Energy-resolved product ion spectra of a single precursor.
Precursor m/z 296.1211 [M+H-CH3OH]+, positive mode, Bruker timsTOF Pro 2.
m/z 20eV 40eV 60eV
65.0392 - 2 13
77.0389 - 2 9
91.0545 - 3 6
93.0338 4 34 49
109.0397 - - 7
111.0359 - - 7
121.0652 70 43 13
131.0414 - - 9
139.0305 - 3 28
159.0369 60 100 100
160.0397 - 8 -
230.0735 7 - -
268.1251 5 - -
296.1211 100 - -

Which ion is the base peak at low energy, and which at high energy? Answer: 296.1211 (C14H16F2N3O2+) and 159.0369 (C6H5F2N2O+), respectively.
Based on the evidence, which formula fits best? C15H19F2N3O3
SMILES: COC(=O)C1C2CCC(C2)C1NC(=O)c1cnn(C)c1C(F)F
